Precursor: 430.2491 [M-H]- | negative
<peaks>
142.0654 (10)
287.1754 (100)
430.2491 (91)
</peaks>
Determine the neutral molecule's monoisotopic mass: 431.2573
Candidate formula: C27H33N3O2
Structure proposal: CC(C)CCNC(=O)C1(C)CCc2ccccc2C(=O)N1CCc1c[nH]c2ccccc12
MS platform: Orbitrap ID-X
Energy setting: NCE 20%
